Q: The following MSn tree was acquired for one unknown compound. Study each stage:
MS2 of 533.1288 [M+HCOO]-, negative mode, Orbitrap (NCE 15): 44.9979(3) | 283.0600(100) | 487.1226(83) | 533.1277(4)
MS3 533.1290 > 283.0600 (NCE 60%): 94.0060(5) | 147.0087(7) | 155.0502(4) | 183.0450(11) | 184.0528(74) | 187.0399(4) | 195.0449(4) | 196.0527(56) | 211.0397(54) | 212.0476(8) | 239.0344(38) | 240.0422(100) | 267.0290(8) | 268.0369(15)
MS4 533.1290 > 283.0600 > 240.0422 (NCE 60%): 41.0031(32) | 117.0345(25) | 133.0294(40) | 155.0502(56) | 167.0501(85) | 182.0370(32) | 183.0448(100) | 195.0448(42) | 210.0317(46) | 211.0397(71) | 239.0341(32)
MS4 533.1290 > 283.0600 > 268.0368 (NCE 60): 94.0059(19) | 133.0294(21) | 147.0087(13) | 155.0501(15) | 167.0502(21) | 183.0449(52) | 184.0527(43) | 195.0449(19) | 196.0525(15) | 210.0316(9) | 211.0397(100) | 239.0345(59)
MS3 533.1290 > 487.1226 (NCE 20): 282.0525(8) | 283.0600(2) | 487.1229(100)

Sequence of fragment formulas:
C25H25O13- -(C9H14O8)-> C16H11O5- -(C2H3O)-> C14H8O4-
C25H25O13- -(C9H14O8)-> C16H11O5- -(CH3)-> C15H8O5-
C25H25O13- -(CH2O2)-> C24H23O11-
1. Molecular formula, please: C24H24O11
2. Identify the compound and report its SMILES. c12cc(OC)c(OC3OC(COC(C)=O)C(O)C(O)C3O)cc1occ(-c1ccc(O)cc1)c2=O
3. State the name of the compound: 6''-O-ACETYLGLYCITIN
